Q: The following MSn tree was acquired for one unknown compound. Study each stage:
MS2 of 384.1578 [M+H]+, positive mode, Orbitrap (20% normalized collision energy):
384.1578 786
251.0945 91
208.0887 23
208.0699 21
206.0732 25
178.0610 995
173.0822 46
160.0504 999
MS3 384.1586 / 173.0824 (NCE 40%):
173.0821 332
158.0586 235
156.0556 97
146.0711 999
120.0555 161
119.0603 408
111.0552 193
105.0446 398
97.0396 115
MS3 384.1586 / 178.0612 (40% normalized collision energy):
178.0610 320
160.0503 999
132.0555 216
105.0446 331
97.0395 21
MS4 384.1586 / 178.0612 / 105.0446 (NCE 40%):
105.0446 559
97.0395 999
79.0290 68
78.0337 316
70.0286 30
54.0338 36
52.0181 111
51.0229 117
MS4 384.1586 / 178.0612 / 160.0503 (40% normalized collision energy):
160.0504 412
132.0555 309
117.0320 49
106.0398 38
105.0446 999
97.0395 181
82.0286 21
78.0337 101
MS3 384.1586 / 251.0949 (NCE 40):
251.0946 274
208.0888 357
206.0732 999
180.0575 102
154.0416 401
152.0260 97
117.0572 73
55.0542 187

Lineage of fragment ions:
C20H23ClN5O+, minus C11H14ClNO gives C9H9N4+
C20H23ClN5O+, minus C7H7N3 gives C13H16ClN2O+
formula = C20H22ClN5O
smiles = Cc1ccc(Cl)cc1N1CCC(CNC(=O)c2c(C)nn3cccnc23)C1
